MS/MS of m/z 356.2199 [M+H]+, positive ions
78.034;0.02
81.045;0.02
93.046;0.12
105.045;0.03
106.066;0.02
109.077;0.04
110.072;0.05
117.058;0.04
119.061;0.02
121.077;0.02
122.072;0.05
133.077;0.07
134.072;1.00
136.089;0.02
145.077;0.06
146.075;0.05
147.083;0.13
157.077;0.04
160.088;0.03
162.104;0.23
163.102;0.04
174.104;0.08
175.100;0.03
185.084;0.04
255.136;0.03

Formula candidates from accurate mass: C18H25N7O (+1.6 ppm), C16H35Cl2N3O (-8.7 ppm), C18H30FN3OS (+9.2 ppm); 34 CHNOPSFCl formulas within 10 ppm. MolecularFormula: C18H25N7O. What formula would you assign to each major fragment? 174.104 C10H12N3+, 162.104 C9H12N3+, 145.077 C9H9N2+, 134.072 C7H8N3+, 133.077 C8H9N2+, 122.072 C6H8N3+, 110.072 C5H8N3+, 93.046 C5H5N2+. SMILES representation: Cc1cnc(NC2CCN(c3nc(C(=O)N(C)C)nc(C)c3C)C2)nc1. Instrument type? Bruker timsTOF Pro 2. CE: 60 eV. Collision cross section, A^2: 186.3.
